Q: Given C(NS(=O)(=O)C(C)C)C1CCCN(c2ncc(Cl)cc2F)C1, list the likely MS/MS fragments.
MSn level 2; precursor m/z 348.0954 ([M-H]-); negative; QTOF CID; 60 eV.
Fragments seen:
- ABUNDANT (above 30% of base peak): 152.002 144.996 [C5H3ClFN2-] 64.970 [HO2S-]
- LESS ABUNDANT (5-30%): 222.083 222.079 [C11H13ClN3-] 184.021 136.990 [C6H2ClN2-] 136.087 91.981 [CH2NO2S-] 79.981 [H2NO2S-] 78.035 [C5H4N-] 63.962 [O2S-]
CCS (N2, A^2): 183.8
